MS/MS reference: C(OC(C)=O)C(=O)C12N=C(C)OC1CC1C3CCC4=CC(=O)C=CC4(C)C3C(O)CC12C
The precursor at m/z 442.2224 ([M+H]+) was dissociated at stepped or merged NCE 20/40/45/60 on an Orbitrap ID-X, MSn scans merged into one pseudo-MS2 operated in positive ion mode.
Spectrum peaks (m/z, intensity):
Abundant, 30-100%:
68.049	96.044	121.065	124.039	142.050	147.080	442.222
Less abundant, 5-30%:
312.196
